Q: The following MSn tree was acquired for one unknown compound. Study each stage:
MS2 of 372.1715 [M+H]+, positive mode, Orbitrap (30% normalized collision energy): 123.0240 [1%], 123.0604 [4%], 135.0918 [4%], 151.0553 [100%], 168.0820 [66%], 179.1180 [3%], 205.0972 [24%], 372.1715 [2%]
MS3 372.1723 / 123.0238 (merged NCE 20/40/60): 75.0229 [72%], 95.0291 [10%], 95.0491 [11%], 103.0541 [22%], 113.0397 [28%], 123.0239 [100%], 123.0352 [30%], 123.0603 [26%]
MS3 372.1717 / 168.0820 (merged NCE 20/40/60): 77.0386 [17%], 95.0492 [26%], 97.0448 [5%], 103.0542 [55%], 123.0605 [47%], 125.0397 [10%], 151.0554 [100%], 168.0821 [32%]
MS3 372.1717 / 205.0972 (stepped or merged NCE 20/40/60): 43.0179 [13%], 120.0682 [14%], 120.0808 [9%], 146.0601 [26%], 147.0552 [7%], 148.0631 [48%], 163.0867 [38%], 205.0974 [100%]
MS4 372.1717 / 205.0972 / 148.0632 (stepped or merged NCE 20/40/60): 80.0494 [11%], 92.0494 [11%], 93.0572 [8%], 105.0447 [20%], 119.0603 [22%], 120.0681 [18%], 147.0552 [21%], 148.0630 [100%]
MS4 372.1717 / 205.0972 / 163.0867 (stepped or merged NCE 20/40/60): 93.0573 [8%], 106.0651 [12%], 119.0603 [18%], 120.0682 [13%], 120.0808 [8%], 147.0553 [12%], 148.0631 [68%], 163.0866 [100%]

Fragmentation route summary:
C20H23FN3O3+, minus C13H19N3O2 gives C7H4FO+
C20H23FN3O3+, minus C11H12N2O2 gives C9H11FNO+
C20H23FN3O3+, minus C9H10FNO gives C11H13N2O2+, minus C2H2O gives C9H11N2O+
- Formula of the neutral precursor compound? C20H22FN3O3
- Annotated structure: CC(=O)Nc1c(C)cc(NC(=O)NC2COc3ccc(F)cc3C2)cc1C
